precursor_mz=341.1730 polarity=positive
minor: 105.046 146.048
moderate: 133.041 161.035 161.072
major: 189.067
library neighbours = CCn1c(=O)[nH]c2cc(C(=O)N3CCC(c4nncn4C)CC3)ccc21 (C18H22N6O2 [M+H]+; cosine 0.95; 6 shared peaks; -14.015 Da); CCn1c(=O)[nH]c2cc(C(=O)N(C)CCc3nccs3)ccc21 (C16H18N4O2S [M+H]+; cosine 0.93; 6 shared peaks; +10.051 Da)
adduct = [M+H]+
formula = C17H20N6O2
precursor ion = C17H21N6O2+
fragments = 189.067 C10H9N2O2+; 161.072 C9H9N2O+; 161.035 C8H5N2O2+
smiles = CCn1c(=O)[nH]c2cc(C(=O)N3CCC(n4cncn4)CC3)ccc21
instrument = Bruker timsTOF Pro 2
collision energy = 40 eV
ccs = 187.8
